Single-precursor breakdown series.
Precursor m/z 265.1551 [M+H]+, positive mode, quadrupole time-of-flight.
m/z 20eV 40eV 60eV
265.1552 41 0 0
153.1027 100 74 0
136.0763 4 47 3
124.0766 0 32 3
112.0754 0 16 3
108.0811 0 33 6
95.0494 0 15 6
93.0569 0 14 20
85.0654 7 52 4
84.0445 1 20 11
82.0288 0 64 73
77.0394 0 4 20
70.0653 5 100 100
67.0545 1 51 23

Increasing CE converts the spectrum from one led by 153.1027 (C8H13N2O+) to one led by 70.0653 (C4H8N+).
Q: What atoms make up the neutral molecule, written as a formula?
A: C14H20N2O3
Q: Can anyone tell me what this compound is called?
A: 3-methyl-5-[1-(oxane-3-carbonyl)pyrrolidin-2-yl]-1,2-oxazole
Q: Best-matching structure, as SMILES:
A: Cc1cc(C2CCCN2C(=O)C2CCCOC2)on1
